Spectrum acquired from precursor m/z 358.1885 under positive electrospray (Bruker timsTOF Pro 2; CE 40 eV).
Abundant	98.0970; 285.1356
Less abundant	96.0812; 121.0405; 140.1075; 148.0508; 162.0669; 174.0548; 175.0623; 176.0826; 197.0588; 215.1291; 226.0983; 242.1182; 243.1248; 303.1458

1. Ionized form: [M+H]+
2. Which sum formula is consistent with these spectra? C18H23N5O3
3. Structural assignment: n1oc(C(NC(C)=O)C2CCCC2)nc1-c1ccc(C(=O)N(C)C)nc1
4. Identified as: 5-{5-[cyclopentyl(acetamido)methyl]-1,2,4-oxadiazol-3-yl}-N,N-dimethylpyridine-2-carboxamide
